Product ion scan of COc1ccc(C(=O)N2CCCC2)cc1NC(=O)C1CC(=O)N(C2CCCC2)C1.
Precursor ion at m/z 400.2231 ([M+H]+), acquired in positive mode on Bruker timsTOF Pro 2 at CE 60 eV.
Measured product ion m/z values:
84.0449;117
96.0811;586
98.0602;170
136.0397;121
145.0522;123
150.0554;130
161.0472;148
162.0547;137
176.0710;455
204.0659;999
232.0609;423
244.0605;131
CCS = 195.4
